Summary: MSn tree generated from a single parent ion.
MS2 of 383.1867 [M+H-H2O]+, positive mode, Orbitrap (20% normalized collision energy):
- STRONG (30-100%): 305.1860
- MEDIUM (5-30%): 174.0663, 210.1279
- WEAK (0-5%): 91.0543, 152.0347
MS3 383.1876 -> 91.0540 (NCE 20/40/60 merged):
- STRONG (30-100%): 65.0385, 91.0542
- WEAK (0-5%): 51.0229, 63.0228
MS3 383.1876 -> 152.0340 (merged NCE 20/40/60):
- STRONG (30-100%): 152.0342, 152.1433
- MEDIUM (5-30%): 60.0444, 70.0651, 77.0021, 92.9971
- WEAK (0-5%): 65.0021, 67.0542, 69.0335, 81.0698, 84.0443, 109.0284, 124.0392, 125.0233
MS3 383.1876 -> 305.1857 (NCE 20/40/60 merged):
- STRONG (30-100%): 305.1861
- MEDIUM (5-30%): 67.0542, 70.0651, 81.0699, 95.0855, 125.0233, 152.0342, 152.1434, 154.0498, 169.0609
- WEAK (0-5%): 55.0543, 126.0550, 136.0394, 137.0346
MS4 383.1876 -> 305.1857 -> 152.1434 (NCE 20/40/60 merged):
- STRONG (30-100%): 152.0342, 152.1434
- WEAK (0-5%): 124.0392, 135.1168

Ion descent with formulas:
C24H23N4O+ -(C17H16N4O)-> C7H7+
FORMULA: C24H24N4O2
SMILES: O=C(CCc1nc2ncccc2[nH]1)N(Cc1ccccc1)CC(O)c1ccccc1
